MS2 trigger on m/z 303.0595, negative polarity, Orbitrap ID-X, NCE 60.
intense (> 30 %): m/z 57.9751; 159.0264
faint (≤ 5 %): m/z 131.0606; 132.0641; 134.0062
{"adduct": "[M-H]-", "formula": "C18H12N2OS", "smiles": "c1cc(-n2c(S)nc3ccccc3c2=O)c2ccccc2c1"}
